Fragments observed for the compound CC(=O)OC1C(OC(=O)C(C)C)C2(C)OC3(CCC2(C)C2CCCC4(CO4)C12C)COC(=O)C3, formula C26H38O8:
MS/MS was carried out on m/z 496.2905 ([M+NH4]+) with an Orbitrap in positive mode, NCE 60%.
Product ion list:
67.0540/52|81.0697/71|93.0697/100|95.0854/46|105.0697/69|107.0853/71|119.0854/77|131.0855/62|133.1011/51|143.0855/52|145.1011/91|157.1012/87|159.1167/83|169.1012/87|171.1169/68|173.1327/60|183.1171/77|187.1483/56|197.1325/65|215.1433/53
